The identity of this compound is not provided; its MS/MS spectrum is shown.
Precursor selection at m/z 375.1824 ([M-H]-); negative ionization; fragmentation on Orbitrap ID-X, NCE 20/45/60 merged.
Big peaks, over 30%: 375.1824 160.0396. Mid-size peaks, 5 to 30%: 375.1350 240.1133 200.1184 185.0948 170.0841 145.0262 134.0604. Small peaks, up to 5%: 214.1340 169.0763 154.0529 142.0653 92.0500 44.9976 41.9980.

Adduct [M-H]- -> M = 375.1824 + 1.0073 = 376.1897 Da
Tolerance 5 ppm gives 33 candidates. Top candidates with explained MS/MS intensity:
C12H22F2N10O2 +0.4 ppm, 89%
C22H24N4O2 -0.7 ppm, 93%
C19H25FN4O3 -3.7 ppm, 93%
Tie-break: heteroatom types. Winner C22H24N4O2 (-0.7 ppm, RDBE 13); runner-up C19H25FN4O3 needs more element kinds.
Product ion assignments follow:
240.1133 C14H14N3O-, loss of C8H9NO
200.1184 C12H14N3-, loss of C10H9NO2
185.0948 C11H11N3-, loss of C11H12NO2
170.0841 C11H10N2-, loss of C11H13N2O2
160.0396 C9H6NO2-, loss of C13H17N3
134.0604 C8H8NO-, loss of C14H15N3O
41.9980 CNO-, loss of C21H23N3O; cyanate
Structure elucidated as CC(=O)c1cccc(NC(=O)Cn2cc(-c3ccc(C)cc3)c(N(C)C)n2)c1; its formula is C22H24N4O2.
